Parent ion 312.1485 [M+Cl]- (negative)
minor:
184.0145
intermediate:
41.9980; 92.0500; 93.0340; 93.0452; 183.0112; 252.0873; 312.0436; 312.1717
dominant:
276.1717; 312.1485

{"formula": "C15H23N3O2", "smiles": "Cc1nnccc1C(=O)NC1(CO)CCCCCCC1", "instrument": "Orbitrap ID-X", "collision_energy": "NCE 15/20/60 merged"}
